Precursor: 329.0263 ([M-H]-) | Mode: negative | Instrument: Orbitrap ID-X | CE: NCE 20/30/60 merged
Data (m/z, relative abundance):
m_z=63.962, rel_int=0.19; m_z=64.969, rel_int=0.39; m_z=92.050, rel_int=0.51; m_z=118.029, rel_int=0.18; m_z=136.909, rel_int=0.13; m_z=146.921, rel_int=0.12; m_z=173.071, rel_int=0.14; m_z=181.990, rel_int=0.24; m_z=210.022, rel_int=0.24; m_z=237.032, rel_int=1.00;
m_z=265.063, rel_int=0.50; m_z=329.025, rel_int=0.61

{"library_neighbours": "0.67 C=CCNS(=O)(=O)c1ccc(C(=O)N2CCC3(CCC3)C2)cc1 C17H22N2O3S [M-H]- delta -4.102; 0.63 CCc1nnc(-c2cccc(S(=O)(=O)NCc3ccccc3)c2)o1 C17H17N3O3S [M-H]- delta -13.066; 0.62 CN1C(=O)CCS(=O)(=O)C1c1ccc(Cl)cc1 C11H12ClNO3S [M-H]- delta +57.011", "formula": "C12H14N2O5S2", "neutral_losses": "O2S (sulfur dioxide) to 265.063", "rdbe": "7", "smiles": "O=C1CCS(=O)(=O)N1c1ccc(S(=O)(=O)NC2CC2)cc1"}
